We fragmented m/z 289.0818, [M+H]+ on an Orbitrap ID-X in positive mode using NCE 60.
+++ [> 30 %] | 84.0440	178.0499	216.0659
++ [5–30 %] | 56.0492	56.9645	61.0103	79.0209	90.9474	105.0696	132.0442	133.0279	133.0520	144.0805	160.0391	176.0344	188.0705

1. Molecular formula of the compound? C14H12N2O5
2. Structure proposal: C(=O)(O)c1ccc2c(c1)C(=O)N(C1CCC(=O)NC1=O)C2
